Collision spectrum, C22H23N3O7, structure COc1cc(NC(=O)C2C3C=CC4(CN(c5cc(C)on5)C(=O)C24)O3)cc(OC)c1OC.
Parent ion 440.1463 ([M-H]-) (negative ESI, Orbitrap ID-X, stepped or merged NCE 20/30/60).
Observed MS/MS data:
96.0322	100	C4H4N2O-
177.0659	41	C9H9N2O2-
82.0292	21	C4H4NO-
231.0762	12	C12H11N2O3-
152.0342	4
213.0653	3	C12H9N2O2-
167.0578	3	C8H9NO3-
44.9977	3
440.1445	2	C22H22N3O7-
